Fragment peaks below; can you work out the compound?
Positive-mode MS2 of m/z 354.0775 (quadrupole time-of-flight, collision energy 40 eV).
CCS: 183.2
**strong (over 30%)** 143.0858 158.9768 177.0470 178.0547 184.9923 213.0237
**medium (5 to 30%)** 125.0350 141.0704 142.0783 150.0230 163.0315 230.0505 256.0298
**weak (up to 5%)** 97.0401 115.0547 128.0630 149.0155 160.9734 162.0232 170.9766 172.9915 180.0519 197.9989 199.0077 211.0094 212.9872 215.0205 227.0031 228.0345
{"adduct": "[M+H]+", "formula": "C16H17Cl2N3O2", "smiles": "Cc1nnc(CC(=O)N2CCC(c3c(Cl)cccc3Cl)CC2)o1"}
